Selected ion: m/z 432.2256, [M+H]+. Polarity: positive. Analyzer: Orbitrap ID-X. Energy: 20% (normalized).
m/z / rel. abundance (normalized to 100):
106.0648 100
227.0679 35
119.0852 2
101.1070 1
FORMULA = C22H25N9O
SMILES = CN1CCN(Cc2ccc(NC(=O)c3[nH]ncc3Nc3ncnc4[nH]ccc34)cc2)CC1
